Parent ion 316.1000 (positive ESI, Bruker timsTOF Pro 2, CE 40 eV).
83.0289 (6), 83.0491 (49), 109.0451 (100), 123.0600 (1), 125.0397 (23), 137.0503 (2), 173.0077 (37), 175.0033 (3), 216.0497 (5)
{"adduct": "[M+H]+", "candidate_formulas": "C12H17F4NO2S (+3.5 ppm), C17H15ClFN3 (-3.6 ppm), C14H18FNO4S (-4.2 ppm), C17H14FNO4 (+6.5 ppm); 48 CHNOPSFCl formulas within 10 ppm", "formula": "C14H18FNO4S", "precursor_ion": "C14H19FNO4S+", "fragments": "216.0497 C9H11FNO2S+; 173.0077 C7H6FO2S+; 109.0451 C7H6F+; 83.0491 C5H7O+", "diagnostic_ions": "109.0451 = fluorobenzyl", "groups": "sulfonamide, benzene ring, morpholine, aryl fluoride", "smiles": "S(=O)(=O)(c1cccc(C)c1F)N1CCOCC12CCOC2"}
